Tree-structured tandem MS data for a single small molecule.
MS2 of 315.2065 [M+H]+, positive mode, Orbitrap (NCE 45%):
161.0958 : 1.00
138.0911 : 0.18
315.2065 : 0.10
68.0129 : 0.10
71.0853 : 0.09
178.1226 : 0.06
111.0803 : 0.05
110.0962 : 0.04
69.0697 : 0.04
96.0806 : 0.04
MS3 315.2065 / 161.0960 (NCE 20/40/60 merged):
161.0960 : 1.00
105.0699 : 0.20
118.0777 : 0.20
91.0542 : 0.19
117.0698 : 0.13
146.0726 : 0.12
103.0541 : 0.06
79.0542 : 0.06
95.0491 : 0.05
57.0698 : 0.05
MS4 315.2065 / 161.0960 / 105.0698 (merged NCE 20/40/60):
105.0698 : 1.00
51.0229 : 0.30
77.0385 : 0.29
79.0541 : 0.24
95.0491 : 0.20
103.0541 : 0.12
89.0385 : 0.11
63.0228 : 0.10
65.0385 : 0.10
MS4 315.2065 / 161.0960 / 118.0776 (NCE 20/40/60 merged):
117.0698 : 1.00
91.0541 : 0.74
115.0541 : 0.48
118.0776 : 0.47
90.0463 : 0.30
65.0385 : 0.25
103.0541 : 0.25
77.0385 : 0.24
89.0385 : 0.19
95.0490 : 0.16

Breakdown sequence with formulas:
C19H27N2O2+, minus C8H14N2O gives C11H13O+, minus C3H4O gives C8H9+
C19H27N2O2+, minus C8H14N2O gives C11H13O+, minus C2H3O gives C9H10+
Q: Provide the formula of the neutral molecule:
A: C19H26N2O2
Q: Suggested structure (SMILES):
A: CC1(C)CC(=O)C=C(NNC(=O)c2ccc(C(C)(C)C)cc2)C1
